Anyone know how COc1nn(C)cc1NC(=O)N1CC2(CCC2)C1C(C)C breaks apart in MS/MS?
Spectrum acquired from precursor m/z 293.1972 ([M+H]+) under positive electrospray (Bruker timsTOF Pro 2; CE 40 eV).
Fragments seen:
strong: 139.0384 154.0620
medium: 81.0703 126.0668
weak: 79.0549 83.0483 95.0862 122.0354 123.1181
CCS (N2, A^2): 172.6
